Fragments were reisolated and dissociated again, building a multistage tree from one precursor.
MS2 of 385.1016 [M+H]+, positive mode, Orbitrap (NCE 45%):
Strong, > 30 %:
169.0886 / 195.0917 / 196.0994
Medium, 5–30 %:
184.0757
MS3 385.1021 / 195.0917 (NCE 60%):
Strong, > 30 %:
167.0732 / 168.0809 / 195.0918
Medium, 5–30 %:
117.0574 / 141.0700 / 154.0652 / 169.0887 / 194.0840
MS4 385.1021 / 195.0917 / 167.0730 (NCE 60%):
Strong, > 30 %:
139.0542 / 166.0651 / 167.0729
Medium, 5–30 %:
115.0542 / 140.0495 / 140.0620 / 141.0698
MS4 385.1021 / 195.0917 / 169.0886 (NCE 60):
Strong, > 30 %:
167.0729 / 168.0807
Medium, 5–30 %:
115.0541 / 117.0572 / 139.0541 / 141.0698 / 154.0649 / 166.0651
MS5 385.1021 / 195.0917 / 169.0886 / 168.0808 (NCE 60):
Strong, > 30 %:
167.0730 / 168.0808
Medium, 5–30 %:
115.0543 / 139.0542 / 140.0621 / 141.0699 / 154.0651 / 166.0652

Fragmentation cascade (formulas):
C20H18FN2O3S+, minus C7H7FO3S gives C13H11N2+, minus CH2N gives C12H9N+
C20H18FN2O3S+, minus C7H7FO3S gives C13H11N2+, minus CN gives C12H11N+, minus H gives C12H10N+
{"formula": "C20H17FN2O3S", "smiles": "c1(-c2ccncc2)ccc2c(c1)CCN2S(=O)(=O)c1cc(F)ccc1OC"}
